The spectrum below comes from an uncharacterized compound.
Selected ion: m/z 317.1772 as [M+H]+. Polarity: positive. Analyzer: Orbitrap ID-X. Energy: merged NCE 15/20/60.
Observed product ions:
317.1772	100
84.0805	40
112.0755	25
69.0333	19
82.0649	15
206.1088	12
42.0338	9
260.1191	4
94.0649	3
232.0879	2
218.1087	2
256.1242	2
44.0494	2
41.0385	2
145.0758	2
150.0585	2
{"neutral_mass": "316.1699", "precursor_ion": "C17H22FN4O+", "formula": "C17H21FN4O", "groups": "amide; tertiary amine; benzene ring; pyrrolidine; pyrazole; aryl fluoride", "smiles": "Cc1cc(C)n(-c2ccc(NC(=O)C3CCN(C)C3)cc2F)n1"}
